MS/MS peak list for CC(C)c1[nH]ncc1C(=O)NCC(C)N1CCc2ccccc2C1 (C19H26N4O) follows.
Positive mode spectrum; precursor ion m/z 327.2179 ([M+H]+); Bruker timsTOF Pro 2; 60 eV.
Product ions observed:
137.071 100 C7H9N2O+
122.048 13 C6H6N2O+
121.040 9 C6H5N2O+
119.061 12 C7H7N2+
109.076 10 C6H9N2+
109.040 16 C5H5N2O+
92.050 6 C6H6N+
81.045 9 C4H5N2+
